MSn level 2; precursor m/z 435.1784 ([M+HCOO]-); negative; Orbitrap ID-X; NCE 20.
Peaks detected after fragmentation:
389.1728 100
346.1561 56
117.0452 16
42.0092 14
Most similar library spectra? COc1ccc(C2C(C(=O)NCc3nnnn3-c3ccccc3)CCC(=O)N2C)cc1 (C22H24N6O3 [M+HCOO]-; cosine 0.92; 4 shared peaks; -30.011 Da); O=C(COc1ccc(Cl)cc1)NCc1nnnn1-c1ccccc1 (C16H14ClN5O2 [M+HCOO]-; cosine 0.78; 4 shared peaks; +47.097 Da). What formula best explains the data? C21H22N6O2. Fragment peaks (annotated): 389.1728 C21H21N6O2-. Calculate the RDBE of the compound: 14. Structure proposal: O=C(NCc1nnnn1-c1ccccc1)C1CCCCN1C(=O)c1ccccc1.
